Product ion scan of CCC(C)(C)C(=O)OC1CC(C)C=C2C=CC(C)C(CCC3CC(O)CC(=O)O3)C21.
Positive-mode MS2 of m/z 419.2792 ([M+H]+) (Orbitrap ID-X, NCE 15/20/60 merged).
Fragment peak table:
TALL (over 30%): [199.1481 [C15H19+]	285.1851 [C19H25O2+]	243.1745 [C17H23O+]	225.1639 [C17H21+]	143.0854 [C11H11+]	173.1325 [C13H17+]	267.1745 [C19H23O+]]
MEDIUM (5 to 30%): [303.1957 [C19H27O3+]	145.1011 [C11H13+]	131.0854 [C10H11+]	159.1167 [C12H15+]	201.1639 [C15H21+]]
